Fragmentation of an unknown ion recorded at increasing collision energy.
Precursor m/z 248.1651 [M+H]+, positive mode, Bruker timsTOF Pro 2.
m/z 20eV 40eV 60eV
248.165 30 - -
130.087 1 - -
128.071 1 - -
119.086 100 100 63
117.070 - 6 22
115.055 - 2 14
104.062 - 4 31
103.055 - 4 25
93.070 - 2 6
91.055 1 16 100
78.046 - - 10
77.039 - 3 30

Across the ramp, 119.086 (C9H11+) is the base peak at the low end and 91.055 (C7H7+) at the high end.
FORMULA: C15H21NO2
SMILES: Cc1ccc(CN2CCC(C(=O)O)CC2)cc1C
